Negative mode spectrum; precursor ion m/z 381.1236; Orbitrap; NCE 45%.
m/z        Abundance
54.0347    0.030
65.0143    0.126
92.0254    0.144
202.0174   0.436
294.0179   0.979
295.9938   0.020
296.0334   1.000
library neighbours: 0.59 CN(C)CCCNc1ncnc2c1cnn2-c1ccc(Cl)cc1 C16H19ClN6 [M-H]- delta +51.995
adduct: [M-H]-
candidate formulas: C19H19ClN6O (0.0 ppm), C10H20F5N6O2P (+0.9 ppm), C11H25F3N4O3S2 (-3.0 ppm), C22H17F3N2O (+4.1 ppm), C11H17F3N8O4 (-4.2 ppm); 65 CHNOPSFCl formulas within 5 ppm
formula: C19H19ClN6O
precursor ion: C19H18ClN6O-
class: Isoquinolines and derivatives
smiles: CC(CN(C)C)Oc1nc(Nc2cc3cccc(Cl)c3cn2)cnc1C#N
